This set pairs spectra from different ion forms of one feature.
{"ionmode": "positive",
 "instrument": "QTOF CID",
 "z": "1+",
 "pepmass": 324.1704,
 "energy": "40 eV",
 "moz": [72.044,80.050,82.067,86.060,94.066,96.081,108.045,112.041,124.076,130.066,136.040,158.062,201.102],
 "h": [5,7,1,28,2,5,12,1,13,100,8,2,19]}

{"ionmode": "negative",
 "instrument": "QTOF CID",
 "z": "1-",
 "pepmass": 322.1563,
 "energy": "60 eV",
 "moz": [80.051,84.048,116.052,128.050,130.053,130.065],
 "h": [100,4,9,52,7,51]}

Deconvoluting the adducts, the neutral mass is 323.1631 from 324.1704 as [M+H]+, 323.1636 from 322.1563 as [M-H]-.
- What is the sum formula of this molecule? C19H21N3O2
- Assign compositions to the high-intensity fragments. from the [M+H]+ precursor, 201.102 C12H13N2O+; 130.066 C9H8N+; 124.076 C7H10NO+; 108.045 C6H6NO+; 86.060 C4H8NO+
- SMILES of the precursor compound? C1(c2cccn2C)COCCN1C(=O)Cc1c[nH]c2ccccc12
